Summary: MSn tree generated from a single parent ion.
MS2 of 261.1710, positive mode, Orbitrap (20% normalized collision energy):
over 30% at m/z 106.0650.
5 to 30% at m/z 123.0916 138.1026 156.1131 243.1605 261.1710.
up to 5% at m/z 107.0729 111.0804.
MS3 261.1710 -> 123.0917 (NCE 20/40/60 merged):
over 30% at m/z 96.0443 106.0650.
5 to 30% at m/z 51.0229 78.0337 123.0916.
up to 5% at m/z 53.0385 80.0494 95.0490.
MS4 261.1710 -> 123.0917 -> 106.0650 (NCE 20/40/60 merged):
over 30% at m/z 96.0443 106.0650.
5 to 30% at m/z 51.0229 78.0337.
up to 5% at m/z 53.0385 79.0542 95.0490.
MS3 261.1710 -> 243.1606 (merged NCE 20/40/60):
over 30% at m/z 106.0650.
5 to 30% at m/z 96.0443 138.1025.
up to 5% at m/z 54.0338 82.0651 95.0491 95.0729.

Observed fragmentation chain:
C14H21N4O+ -(C7H10N2O)-> C7H11N2+ -(H3N)-> C7H8N+
C14H21N4O+ -(H2O)-> C14H19N4+
1. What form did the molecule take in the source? [M+H]+
2. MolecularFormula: C14H20N4O
3. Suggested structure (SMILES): CC(C)C(O)Cc1cn(C(C)c2ccccn2)nn1
